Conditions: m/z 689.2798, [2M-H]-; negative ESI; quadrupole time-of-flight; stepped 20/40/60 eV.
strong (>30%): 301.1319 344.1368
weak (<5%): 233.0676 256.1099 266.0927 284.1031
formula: C16H19N5O4
fragments: 344.1368 C16H18N5O4-, 301.1319 C15H17N4O3-, 284.1031 C15H14N3O3-, 233.0676 C10H9N4O3-
smiles: c12cc(C(=O)NC(C(N)=O)C(N)=O)ccc1n(C1CCCC1)c(=O)[nH]2
